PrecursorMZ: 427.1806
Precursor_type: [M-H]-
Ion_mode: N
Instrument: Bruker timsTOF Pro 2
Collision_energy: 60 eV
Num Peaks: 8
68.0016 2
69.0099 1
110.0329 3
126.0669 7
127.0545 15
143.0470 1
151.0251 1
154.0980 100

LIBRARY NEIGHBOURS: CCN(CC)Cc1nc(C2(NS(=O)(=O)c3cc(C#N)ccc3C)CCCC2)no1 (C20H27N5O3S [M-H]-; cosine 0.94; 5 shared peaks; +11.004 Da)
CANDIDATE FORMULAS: C10H28F4N10S2 (+0.7 ppm), C22H28N4O3S (-0.8 ppm), C17H31F3N4OS2 (-2.9 ppm); 149 CHNOPSFCl formulas within 10 ppm
FORMULA: C22H28N4O3S
SMILES: o1nc(C2(NS(=O)(=O)c3cccc4ccccc34)CCCC2)nc1CN(CC)CC
